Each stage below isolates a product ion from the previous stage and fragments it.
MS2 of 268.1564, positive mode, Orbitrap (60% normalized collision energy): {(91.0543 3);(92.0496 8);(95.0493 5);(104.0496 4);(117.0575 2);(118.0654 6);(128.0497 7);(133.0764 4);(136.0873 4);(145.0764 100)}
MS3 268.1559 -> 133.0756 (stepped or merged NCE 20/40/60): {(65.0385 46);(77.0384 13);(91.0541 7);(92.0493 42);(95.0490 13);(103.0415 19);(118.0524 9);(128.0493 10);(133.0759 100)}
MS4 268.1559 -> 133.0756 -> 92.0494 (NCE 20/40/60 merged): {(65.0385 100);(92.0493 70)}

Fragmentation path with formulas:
C15H18N5+ -(C7H9N3)-> C8H9N2+ -(C2H3N)-> C6H6N+
State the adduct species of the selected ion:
[M+H]+
Q: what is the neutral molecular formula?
C15H17N5
Identify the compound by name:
4,6-dimethyl-N-[(1-methyl-1H-1,3-benzodiazol-2-yl)methyl]pyrimidin-2-amine
Structure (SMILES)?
Cc1cc(C)nc(NCc2nc3ccccc3n2C)n1
